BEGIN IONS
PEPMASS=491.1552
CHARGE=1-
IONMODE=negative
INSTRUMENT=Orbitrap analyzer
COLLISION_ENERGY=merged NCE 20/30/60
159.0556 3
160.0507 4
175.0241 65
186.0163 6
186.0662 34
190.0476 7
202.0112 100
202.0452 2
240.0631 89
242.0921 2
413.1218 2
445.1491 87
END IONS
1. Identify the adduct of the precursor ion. [M+HCOO]-
2. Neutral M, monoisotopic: 446.1566
3. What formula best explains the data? C22H21F3N4O3
4. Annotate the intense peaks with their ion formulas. 445.1491 C22H20F3N4O3-
5. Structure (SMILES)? COc1ccc(C(F)(F)F)cc1NC(=O)C1CCCN(c2ccc(-c3ccco3)nn2)C1
